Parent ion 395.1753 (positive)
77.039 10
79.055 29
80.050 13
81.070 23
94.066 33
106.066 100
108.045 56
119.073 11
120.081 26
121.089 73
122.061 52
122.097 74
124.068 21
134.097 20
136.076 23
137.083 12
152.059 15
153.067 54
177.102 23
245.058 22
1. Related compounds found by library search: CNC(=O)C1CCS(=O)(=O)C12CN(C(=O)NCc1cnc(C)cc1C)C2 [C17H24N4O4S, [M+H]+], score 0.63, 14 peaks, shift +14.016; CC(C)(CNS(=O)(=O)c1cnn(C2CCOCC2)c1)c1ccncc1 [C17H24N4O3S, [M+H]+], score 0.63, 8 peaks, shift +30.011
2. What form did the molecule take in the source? [M+H]+
3. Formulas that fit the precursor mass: C18H26N4O4S (+1.4 ppm), C21H23ClN6 (+1.9 ppm), C17H30O8S (+4.8 ppm), C16H31ClF3O3P (+7.3 ppm); 109 CHNOPSFCl formulas within 10 ppm
4. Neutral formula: C18H26N4O4S
5. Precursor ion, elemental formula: C18H27N4O4S+
6. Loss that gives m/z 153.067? C11H18N2O2S
7. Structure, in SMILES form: CNC(=O)C1CCS(=O)(=O)C12CN(C(=O)NCC(C)(C)c1ccncc1)C2
8. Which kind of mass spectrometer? Bruker timsTOF Pro 2
9. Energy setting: 60 eV
10. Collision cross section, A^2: 186.7
